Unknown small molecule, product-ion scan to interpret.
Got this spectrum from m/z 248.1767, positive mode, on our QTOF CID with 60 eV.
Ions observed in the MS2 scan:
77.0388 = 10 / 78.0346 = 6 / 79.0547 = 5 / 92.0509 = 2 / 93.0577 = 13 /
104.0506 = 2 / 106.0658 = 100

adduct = [M+H]+
neutral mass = 247.1685
precursor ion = C14H22N3O+
formula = C14H21N3O
groups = amide, secondary amine, pyridine, piperidine
smiles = CC1(NC(=O)CCc2ccncc2)CCNCC1
name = N-(4-methylpiperidin-4-yl)-3-(pyridin-4-yl)propanamide
